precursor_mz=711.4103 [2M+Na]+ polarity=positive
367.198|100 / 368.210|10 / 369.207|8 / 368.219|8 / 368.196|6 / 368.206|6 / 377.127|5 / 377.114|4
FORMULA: C20H28N2O3
FRAGMENTS: 367.198 C20H28N2NaO3+
INSTRUMENT: Bruker timsTOF Pro 2
COLLISION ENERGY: 60 eV
CCS: 276.5
